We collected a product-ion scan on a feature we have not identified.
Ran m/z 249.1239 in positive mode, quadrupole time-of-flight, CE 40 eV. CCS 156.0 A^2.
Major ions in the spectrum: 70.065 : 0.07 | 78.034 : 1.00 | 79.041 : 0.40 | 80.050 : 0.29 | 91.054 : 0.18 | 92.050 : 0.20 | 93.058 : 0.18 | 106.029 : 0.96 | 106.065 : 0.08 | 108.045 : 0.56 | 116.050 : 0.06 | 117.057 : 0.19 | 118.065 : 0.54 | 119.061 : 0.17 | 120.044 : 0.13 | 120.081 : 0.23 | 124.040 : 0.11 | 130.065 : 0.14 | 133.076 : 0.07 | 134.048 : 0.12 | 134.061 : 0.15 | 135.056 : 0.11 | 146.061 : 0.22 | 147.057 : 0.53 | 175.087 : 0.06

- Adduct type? [M+H]+
- State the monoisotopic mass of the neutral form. 248.1161
- Precursor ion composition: C13H17N2O3+
- Main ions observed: 147.057 C8H7N2O+; 118.065 C8H8N+; 108.045 C6H6NO+; 106.029 C6H4NO+; 78.034 C5H4N+
- From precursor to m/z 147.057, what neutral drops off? C5H10O2
- From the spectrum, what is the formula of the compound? C13H16N2O3
- What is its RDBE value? 7
- Please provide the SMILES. CC(CN(C(=O)c1cccnc1)C1CC1)C(=O)O
